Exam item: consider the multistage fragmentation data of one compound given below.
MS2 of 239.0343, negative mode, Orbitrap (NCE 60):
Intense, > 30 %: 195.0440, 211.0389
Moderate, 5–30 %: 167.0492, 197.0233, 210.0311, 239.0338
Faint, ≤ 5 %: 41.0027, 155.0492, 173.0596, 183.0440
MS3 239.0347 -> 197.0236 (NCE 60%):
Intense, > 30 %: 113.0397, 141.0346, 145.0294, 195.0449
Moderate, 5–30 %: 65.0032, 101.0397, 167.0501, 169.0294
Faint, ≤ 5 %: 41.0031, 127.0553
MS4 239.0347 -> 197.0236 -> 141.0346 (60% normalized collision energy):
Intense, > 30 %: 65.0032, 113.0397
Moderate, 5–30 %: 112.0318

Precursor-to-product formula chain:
C14H7O4- -(C2H2O)-> C12H5O3- -(C2O2)-> C10H5O-
Fragmented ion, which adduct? [M-H]-
Proposed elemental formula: C14H8O4
What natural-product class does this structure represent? Polyketides > Polycyclic aromatic polyketides > Anthraquinones and anthrones
Name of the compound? Xanthopurpurin
Tentative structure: c12c(O)cc(O)cc1C(=O)c1ccccc1C2=O
